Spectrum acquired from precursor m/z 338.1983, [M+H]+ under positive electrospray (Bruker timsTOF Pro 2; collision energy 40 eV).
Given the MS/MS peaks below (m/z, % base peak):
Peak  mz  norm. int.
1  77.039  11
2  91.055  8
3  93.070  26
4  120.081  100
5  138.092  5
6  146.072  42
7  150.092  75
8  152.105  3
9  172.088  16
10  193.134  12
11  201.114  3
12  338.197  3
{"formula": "C19H23N5O", "smiles": "COc1c(C)cnc(CN2CCN(c3cc(C#N)ccn3)CC2)c1C"}
